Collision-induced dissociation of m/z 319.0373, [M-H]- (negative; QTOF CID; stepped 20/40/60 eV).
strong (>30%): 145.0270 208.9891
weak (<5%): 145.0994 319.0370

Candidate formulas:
C12H11F3N2O3S (+1.0 ppm), C15H10F2N2O2S (+4.6 ppm), C17H11ClF2O2 (+9.4 ppm); 96 CHNOPSFCl formulas within 10 ppm
Formula:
C12H11F3N2O3S
Assigned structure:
Cc1noc(C)c1NS(=O)(=O)c1ccccc1C(F)(F)F
